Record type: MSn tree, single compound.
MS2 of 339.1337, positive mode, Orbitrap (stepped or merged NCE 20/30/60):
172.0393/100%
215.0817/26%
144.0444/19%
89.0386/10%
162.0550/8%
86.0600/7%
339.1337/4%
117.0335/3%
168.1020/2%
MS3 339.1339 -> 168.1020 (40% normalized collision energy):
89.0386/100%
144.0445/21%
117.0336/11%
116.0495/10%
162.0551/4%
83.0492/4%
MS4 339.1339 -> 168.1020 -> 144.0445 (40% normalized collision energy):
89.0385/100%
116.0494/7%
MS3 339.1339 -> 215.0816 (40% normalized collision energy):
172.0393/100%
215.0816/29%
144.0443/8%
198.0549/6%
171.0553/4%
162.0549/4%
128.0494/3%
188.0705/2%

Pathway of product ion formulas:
C19H19N2O4+ -(C10H5NO2)-> C9H14NO2+ -(H8O)-> C9H6NO+
C19H19N2O4+ -(C7H8O2)-> C12H11N2O2+
{"adduct": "[M+H]+", "formula": "C19H18N2O4", "smiles": "Cc1ccc(C2COCCN2C(=O)c2c[nH]c(=O)c3ccccc23)o1"}
